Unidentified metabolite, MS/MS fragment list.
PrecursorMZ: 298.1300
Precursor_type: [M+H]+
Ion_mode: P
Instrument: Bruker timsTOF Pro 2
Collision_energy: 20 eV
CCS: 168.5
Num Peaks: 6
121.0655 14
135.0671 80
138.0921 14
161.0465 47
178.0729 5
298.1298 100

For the [M+H]+ case the neutral comes to 298.1300 - 1.0073 = 297.1227 Da.
Taking C15H15N5O2 from the 26 candidates at 10 ppm (+0.5 ppm error, RDBE 11).
Fragment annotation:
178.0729 C7H8N5O+, loss of C8H8O
161.0465 C7H5N4O+, loss of C8H11NO
138.0921 C8H12NO+, loss of C7H4N4O
135.0671 C6H7N4+, loss of C9H9NO2
121.0655 C8H9O+, loss of C7H7N5O
Assigned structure O=C(NCCc1cccc(O)c1)Nc1nc2ccccn2n1; molecular formula C15H15N5O2.
